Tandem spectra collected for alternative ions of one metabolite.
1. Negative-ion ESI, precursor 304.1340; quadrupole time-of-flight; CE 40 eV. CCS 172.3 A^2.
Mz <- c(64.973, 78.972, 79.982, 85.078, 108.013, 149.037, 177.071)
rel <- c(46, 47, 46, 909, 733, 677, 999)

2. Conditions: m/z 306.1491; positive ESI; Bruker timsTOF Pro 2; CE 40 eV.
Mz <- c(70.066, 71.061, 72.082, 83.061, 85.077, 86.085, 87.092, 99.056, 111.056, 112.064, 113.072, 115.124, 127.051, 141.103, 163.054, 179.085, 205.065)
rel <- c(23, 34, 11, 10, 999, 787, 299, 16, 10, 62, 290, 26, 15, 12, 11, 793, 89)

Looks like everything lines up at 305.1413 from 304.1340 as [M-H]-, 305.1418 from 306.1491 as [M+H]+ neutral.
{"formula": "C12H23N3O4S", "fragments": "from the [M+H]+ precursor, 179.085 C6H15N2O2S+; 113.072 C5H9N2O+; 87.092 C4H11N2+; 86.085 C4H10N2+; 85.077 C4H9N2+", "smiles": "CCS(=O)(=O)N1CCN(C(=O)NC2CCOCC2)CC1"}
